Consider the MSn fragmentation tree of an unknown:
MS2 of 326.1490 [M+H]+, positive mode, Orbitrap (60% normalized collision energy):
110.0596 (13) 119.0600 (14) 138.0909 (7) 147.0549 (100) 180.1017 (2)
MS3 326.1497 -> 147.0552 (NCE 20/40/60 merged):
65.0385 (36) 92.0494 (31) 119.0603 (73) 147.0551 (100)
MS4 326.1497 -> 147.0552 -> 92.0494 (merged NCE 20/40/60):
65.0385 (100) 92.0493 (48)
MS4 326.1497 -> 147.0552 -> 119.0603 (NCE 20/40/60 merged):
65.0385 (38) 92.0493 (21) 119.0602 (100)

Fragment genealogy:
C18H20N3O3+ -(C10H13NO2)-> C8H7N2O+ -(C2HNO)-> C6H6N+
C18H20N3O3+ -(C10H13NO2)-> C8H7N2O+ -(CO)-> C7H7N2+
{"formula": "C18H19N3O3", "smiles": "CCOc1ccc(NC(=O)CC2Nc3ccccc3NC2=O)cc1"}
